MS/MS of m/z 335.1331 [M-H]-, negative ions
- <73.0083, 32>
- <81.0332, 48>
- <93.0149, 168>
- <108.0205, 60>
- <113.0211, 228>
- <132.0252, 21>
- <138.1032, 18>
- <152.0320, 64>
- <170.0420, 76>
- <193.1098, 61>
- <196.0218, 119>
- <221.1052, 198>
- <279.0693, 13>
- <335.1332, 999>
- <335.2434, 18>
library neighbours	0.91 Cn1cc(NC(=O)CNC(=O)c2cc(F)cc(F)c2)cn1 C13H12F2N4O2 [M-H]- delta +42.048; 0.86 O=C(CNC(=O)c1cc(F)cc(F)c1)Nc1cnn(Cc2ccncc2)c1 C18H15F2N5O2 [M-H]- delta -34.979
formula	C16H18F2N4O2
rdbe	9
smiles	CC(C)(C)n1cc(NC(=O)CNC(=O)c2cc(F)cc(F)c2)cn1
instrument	Bruker timsTOF Pro 2
collision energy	20/40/60 eV combined
ccs	186.3
